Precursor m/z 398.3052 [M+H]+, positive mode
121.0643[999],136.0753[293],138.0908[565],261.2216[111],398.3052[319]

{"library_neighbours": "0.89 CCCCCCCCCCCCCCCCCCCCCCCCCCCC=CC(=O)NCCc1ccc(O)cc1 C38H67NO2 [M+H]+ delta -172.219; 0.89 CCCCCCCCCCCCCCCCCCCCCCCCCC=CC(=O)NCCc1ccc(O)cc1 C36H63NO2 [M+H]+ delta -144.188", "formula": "C26H39NO2", "class": "Benzenoids / Phenol ethers", "np_class": "Fatty acids / Fatty amides", "groups": "amide, methoxy, benzene ring, long alkyl chain", "name": "FZ9FWW7N2Q", "smiles": "CCC=CCC=CCC=CCCCCCCCC(=O)NCc1cccc(OC)c1", "main_genus": "Lepidium", "instrument": "Orbitrap ID-X", "collision_energy": "NCE 15%"}
